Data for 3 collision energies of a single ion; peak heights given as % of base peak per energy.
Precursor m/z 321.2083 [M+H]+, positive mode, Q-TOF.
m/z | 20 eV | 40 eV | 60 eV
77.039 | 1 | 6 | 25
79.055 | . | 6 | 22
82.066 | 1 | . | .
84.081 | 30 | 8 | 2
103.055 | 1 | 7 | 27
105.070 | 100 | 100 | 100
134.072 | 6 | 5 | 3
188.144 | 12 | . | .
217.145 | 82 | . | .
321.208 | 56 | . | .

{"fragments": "217.145 C12H17N4+; 188.144 C13H18N+; 105.070 C8H9+; 103.055 C8H7+; 84.081 C5H10N+; 79.055 C6H7+; 77.039 C6H5+", "formula": "C20H24N4", "smiles": "Cc1ccc(C#N)c(NC2CCN(C(C)c3ccccc3)CC2)n1"}
